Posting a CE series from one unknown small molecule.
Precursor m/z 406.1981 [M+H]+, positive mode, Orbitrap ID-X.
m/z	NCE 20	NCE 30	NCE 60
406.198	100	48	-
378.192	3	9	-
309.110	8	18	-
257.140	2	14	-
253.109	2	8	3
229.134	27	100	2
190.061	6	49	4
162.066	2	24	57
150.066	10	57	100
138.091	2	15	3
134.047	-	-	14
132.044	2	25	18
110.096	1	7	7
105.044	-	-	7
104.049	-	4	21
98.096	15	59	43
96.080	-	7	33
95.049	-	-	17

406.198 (C21H24N7O2+) rules the low-energy spectrum, and 150.066 (C7H8N3O+) rules the high-energy one.
formula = C21H23N7O2
smiles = Cc1cn2nc(OCC3CCN(C(=O)Cn4nnc5ccccc54)CC3)ccc2n1
